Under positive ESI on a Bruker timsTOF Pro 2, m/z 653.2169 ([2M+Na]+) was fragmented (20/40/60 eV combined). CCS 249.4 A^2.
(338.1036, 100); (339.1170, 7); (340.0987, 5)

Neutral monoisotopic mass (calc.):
315.1140
Based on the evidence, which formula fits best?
C14H21NO5S
Major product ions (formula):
338.1036 C14H21NNaO5S+
